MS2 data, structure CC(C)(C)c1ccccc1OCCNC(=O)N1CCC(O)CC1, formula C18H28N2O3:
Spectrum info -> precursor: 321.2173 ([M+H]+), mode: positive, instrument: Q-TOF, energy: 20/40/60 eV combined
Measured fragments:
strong (>30%): 84.0808 [C5H10N+] 128.0712 [C6H10NO2+] 171.1135 [C8H15N2O2+] 265.1554 [C14H21N2O3+] 321.2180 [C18H29N2O3+]
medium (5-30%): 99.0558 [C4H7N2O+] 102.0919 [C5H12NO+] 153.1028 [C8H13N2O+]
weak (<5%): 125.0711 [C6H9N2O+]
